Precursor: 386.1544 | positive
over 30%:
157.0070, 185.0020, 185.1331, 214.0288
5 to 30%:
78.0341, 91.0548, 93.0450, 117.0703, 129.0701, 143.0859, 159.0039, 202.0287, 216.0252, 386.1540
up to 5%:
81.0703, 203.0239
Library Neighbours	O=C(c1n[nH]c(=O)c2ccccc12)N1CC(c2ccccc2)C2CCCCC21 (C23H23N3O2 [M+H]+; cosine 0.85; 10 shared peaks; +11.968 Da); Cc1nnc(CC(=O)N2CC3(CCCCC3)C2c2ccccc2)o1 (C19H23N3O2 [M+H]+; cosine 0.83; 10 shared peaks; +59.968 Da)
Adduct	[M+H]+
Neutral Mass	385.1460
Candidate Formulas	C20H23N3O3S (+2.9 ppm), C18H20FN7S (-3.6 ppm), C16H19N9OS (+9.9 ppm); 101 CHNOPSFCl formulas within 10 ppm
Formula	C20H23N3O3S
Fragments	185.1331 C14H17+, 185.0020 C6H5N2O3S+, 157.0070 C5H5N2O2S+
Diagnostic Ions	91.0548 = benzyl/tropylium
Smiles	C1CCCC2(C1)CN(C(=O)c1ccc(S(N)(=O)=O)cn1)C2c1ccccc1
Name	6-{1-phenyl-2-azaspiro[3.5]nonane-2-carbonyl}pyridine-3-sulfonamide
Instrument	Bruker timsTOF Pro 2
Collision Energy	20/40/60 eV combined
Ccs	196.6
